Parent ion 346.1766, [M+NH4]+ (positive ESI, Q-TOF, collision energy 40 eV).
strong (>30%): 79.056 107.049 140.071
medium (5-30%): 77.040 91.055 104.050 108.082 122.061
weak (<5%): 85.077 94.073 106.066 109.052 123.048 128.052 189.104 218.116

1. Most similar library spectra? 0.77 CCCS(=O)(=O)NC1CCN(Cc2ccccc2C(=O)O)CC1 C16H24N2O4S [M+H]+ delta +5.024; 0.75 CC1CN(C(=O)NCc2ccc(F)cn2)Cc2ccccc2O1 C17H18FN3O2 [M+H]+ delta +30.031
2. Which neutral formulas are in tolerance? C18H20N2O4 (+1.4 ppm), C16H25FN2S2 (-4.7 ppm), C13H26F2N2OS2 (-8.2 ppm), C11H25N2O7P (+8.6 ppm), C15H24N2O4S (-8.8 ppm); 49 CHNOPSFCl formulas within 10 ppm
3. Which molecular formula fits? C18H20N2O4
4. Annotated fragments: 140.071 C7H10NO2+; 107.049 C7H7O+; 79.056 C6H7+
5. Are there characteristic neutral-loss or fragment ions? 91.055 = benzyl/tropylium; 77.040 = phenyl
6. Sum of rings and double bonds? 10
7. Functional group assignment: amide; alcohol; benzene ring; pyridine
8. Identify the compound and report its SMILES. Cc1cc(O)cc(=O)n1CC(=O)NC1c2ccccc2CCC1O
